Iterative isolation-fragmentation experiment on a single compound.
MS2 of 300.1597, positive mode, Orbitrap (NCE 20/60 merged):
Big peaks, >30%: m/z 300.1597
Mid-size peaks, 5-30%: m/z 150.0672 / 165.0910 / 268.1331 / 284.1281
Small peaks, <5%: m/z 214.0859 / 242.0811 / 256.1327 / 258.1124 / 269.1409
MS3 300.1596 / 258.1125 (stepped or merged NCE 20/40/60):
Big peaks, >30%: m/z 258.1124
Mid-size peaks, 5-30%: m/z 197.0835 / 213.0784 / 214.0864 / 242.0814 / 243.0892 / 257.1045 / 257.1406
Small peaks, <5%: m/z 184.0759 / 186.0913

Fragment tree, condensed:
C18H22NO3+, minus C3H6 gives C15H16NO3+
Which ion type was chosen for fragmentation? [M+H-H2O]+. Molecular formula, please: C18H23NO4. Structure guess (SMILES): COc1ccc(CCN2C(=O)C3=C(CCCC3)C2O)cc1OC.
